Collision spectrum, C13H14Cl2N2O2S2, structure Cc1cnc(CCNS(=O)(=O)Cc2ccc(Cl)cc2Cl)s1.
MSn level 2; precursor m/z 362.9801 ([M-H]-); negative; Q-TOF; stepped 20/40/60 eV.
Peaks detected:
91.9802	30
110.0065	32
112.0217	28
126.0111	3
140.0177	2
151.9905	5
154.0043	4
158.9773	6
201.9733	51
204.0032	11
237.9502	50
238.9433	3
279.0362	9
362.9798	100
